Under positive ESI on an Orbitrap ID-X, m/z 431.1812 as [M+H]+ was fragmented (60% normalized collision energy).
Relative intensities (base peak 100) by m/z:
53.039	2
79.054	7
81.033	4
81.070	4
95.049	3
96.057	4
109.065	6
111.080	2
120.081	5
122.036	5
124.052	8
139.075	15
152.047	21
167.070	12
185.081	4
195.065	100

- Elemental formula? C22H26N2O7
- Which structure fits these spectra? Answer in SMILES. COc1cc(C(=O)NCCC(=O)NC(Cc2ccccc2)C(=O)O)cc(OC)c1OC
